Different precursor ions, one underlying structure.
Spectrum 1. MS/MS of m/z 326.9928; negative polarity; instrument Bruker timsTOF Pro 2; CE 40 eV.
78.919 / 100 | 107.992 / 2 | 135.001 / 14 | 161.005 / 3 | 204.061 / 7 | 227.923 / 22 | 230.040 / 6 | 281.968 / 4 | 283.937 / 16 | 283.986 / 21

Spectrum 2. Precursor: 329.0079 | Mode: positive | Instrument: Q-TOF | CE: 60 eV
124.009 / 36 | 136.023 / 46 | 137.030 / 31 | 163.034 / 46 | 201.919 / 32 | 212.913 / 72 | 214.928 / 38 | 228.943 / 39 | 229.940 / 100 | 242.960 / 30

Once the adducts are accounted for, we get 328.0001 from 326.9928 as [M-H]-, 328.0006 from 329.0079 as [M+H]+.
Formula	C11H13BrN4OS
Fragments	from the [M-H]- precursor, 283.986 C10H11BrN3S-, 283.937 C8H5BrN4OS-, 227.923 C6H3BrN3S-, 135.001 C6H3N2S-, 78.919 Br-
Smiles	CC(C)C(Nc1ncnc2cc(Br)sc12)C(N)=O
